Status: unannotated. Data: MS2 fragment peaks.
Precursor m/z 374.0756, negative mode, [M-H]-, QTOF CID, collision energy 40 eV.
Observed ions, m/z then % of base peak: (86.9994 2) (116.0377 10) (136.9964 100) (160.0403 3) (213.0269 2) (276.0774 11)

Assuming [M-H]-, subtracting the adduct gives 374.0756 + 1.0073 = 375.0829 Da for the neutral.
Taking C18H12F3N3O3 from the 138 candidates at 10 ppm (-0.5 ppm error, RDBE 13).
Working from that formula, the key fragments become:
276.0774 C16H10N3O2-, loss of C2HF3O
160.0403 C9H6NO2-, loss of C9H5F3N2O
136.9964 C3F3N2O-, loss of C15H11NO2
116.0377 C7H4N2-, loss of C11H7F3NO3
The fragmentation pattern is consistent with O=C(Nc1ccc2c(c1)CCO2)c1ccc(-c2noc(C(F)(F)F)n2)cc1, formula C18H12F3N3O3.
